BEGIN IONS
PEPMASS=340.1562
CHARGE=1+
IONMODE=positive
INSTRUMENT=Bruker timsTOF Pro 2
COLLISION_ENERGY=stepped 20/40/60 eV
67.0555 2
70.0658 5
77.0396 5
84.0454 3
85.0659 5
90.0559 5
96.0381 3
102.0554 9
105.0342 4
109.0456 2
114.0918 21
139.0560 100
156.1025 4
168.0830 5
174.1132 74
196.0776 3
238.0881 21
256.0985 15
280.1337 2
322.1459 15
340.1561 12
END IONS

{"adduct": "[M+H]+", "neutral_mass": "339.1482", "precursor_ion": "C17H23FNO5+", "fragments": "322.1459 C17H21FNO4+, 256.0985 C12H15FNO4+, 238.0881 C12H13FNO3+, 174.1132 C8H16NO3+, 139.0560 C8H8FO+, 114.0918 C6H12NO+, 102.0554 C4H8NO2+, 90.0559 C3H8NO2+", "neutral_losses": "H2O (water) to 322.1459", "formula": "C17H22FNO5", "rdbe": "7", "groups": "carboxylic acid, amide, methoxy, benzene ring, aryl fluoride", "smiles": "COc1ccc(CC(=O)N(CCC(=O)O)C2CCOCC2)cc1F"}
